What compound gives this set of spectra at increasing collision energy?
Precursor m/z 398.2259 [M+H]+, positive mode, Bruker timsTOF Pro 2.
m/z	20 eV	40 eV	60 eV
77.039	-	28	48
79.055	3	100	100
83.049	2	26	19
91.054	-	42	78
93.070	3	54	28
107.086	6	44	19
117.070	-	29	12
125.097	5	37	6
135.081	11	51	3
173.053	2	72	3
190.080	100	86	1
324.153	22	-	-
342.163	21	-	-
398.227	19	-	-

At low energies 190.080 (C7H10F2N3O+) dominates the spectrum; 79.055 (C6H7+) does so at high energies.
Which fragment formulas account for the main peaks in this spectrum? 342.163 C16H22F2N3O3+, 324.153 C16H20F2N3O2+, 190.080 C7H10F2N3O+, 173.053 C7H7F2N2O+, 135.081 C9H11O+, 125.097 C8H13O+, 117.070 C9H9+, 107.086 C8H11+. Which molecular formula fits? C20H29F2N3O3. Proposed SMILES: CC(C)(C)OC1CC(CC(=O)NC2(c3noc(C(F)F)n3)CCC2)C12CCC2.
